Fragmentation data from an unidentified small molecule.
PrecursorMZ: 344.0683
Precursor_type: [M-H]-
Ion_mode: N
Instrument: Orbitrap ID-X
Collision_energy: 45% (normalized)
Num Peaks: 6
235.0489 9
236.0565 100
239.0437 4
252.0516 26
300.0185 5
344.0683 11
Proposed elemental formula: C14H14F3N3O2S. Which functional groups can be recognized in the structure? aniline nitrogen, sulfonamide, benzene ring, pyridine, trifluoromethyl. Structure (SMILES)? CN(C)S(=O)(=O)c1ccc(Nc2cccc(C(F)(F)F)c2)nc1. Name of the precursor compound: N,N-dimethyl-6-[3-(trifluoromethyl)anilino]-3-pyridinesulfonamide.
